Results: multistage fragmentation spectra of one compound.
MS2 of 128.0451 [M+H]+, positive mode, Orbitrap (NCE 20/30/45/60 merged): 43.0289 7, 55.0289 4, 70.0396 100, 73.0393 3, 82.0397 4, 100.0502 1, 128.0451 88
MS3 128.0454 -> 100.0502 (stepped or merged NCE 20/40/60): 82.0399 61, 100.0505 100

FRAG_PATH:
C4H6N3O2+ -(CO)-> C3H6N3O+
{"formula": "C4H5N3O2", "smiles": "O=C(O)Cn1cncn1", "name": "Azole-TP 1,2,4 triazole acetic acid"}
